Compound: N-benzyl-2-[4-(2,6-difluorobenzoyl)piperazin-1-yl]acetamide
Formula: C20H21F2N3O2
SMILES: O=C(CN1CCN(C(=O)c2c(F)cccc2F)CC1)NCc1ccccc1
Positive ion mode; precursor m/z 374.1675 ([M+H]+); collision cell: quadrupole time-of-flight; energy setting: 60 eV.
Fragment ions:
91.055 Th, 31
113.020 Th, 72
141.015 Th, 999
184.057 Th, 27
210.073 Th, 74
